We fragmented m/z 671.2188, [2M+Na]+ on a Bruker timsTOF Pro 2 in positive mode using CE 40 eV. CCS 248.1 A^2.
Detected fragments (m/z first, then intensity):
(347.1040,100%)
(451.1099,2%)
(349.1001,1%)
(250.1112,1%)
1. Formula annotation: C15H20N2O4S
2. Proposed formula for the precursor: C30H40N4NaO8S2+
3. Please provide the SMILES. CNC(=O)C(CC(C)C)NS(=O)(=O)c1cc2ccccc2o1
